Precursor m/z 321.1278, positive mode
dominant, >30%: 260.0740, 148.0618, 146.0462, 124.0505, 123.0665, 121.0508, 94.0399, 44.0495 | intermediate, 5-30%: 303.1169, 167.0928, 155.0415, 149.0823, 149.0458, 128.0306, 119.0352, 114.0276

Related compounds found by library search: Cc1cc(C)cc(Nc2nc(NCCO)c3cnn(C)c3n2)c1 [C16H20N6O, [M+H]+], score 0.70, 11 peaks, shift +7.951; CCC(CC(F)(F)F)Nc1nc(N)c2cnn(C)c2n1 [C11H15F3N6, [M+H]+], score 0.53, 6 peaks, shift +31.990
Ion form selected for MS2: [M+H]+
Neutral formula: C14H14F2N6O
Main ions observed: 303.1169 C14H13F2N6+; 260.0740 C12H8F2N5+; 148.0618 C6H6N5+; 146.0462 C6H4N5+; 128.0306 C6H4F2N+; 114.0276 C6H4F2+; 44.0495 C2H6N+
Can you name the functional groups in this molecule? alcohol, aniline nitrogen, benzene ring, pyrazole, pyrimidine, aryl fluoride
Molecular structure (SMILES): c12nc(Nc3ccc(F)c(F)c3)nc(NCCO)c1cnn2C
Instrument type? Orbitrap ID-X
Which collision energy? 60% (normalized)
